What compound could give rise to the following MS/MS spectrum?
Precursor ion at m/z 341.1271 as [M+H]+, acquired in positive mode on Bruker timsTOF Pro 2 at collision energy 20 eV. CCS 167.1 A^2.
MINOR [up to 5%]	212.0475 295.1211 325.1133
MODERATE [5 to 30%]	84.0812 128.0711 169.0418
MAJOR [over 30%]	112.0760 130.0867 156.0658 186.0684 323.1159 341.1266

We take [M+H]+, so the intact neutral weighs 341.1271 - 1.0073 = 340.1198 Da.
Accurate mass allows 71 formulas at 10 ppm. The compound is C16H21ClN2O4 (+2.5 ppm, 7 rings plus double bonds).
Going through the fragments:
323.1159 C16H20ClN2O3+, loss of water (H2O)
186.0684 C9H13ClNO+, loss of C7H9NO3
156.0658 C7H10NO3+, loss of C9H12ClNO
130.0867 C6H12NO2+, loss of C10H10ClNO2
112.0760 C6H10NO+, loss of C10H12ClNO3
Identified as O=C(NCCc1ccc(Cl)c(OC)c1)N1CCCC(C(=O)O)C1 (molecular formula C16H21ClN2O4).
